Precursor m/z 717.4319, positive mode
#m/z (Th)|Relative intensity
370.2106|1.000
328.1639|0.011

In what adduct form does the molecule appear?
[2M+Na]+
Formula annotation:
C19H29N3O3
Structure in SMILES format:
CC(C)Cn1cccc(C(=O)N2CC(=O)N(C(C)C)C(C)(C)C2)c1=O
Instrument:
Bruker timsTOF Pro 2
CE:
60 eV
CCS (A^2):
265.8
